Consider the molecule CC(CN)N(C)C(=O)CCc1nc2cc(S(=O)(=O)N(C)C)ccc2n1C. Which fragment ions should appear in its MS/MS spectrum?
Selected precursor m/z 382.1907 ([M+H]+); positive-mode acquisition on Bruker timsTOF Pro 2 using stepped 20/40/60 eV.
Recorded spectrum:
125.1080(145);158.0844(103);186.0797(350);266.0968(87);294.0918(543);351.1501(104);364.1819(999);382.1921(265)
CCS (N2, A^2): 187.4
